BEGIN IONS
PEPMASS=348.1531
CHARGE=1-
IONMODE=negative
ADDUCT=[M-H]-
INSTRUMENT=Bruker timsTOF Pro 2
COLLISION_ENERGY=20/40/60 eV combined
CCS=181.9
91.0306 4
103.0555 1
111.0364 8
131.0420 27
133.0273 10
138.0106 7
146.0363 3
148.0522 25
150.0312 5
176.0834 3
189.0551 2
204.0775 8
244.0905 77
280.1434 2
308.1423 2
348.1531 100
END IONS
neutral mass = 349.1602
candidate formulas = C18H21F2N3O2 (+0.6 ppm), C12H27Cl2F2N5 (-2.2 ppm), C12H23F4N3O4 (-6.0 ppm), C11H24N7O4P (-6.8 ppm), C13H19F4N7 (-9.8 ppm); 50 CHNOPSFCl formulas within 10 ppm
formula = C18H21F2N3O2
rdbe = 9
smiles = CCC1(CNC(=O)c2cnn(C)c2C(F)F)OCCc2ccccc21
